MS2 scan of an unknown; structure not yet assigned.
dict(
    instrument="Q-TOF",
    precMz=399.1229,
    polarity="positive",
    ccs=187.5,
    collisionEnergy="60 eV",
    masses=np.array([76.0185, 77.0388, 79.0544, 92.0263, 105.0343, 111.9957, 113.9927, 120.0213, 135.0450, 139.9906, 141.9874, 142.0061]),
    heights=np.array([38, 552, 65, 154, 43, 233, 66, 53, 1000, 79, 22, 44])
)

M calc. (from [M+H]+): 399.1229 - 1.0073 = 398.1156 Da
formula_candidates=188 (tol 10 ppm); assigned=C20H19ClN4O3; error=+2.7 ppm; rdbe=13
Taking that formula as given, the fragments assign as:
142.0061 C6H5ClNO+, loss of C14H15N3O2
139.9906 C6H3ClNO+, loss of C14H17N3O2
111.9957 C5H3ClN+, loss of C15H17N3O3
105.0343 C7H5O+, loss of C13H15ClN4O2
79.0544 C6H7+, loss of C14H13ClN4O3
77.0388 C6H5+, loss of C14H15ClN4O3; phenyl
76.0185 C5H2N+, loss of C15H18ClN3O3
Q: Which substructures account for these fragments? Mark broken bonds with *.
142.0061 *C(=O)c1cncc(Cl)c1
139.9906 *C(=O)c1cncc(Cl)c1
111.9957 *c1cncc(Cl)c1
105.0343 *c1ccccc1OC
Taken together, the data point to COc1ccccc1-c1nc(C2CCN(C(=O)c3cncc(Cl)c3)CC2)no1 (C20H19ClN4O3).
